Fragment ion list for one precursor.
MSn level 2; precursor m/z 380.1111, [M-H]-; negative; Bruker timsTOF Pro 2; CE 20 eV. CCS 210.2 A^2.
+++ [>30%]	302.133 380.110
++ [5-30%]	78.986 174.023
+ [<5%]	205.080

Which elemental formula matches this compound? C17H23N3O3S2
Q: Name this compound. N-(2-tert-butyl-1,3-benzothiazol-6-yl)-1-methanesulfonylpyrrolidine-2-carboxamide
Elucidated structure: CC(C)(C)c1nc2ccc(NC(=O)C3CCCN3S(C)(=O)=O)cc2s1
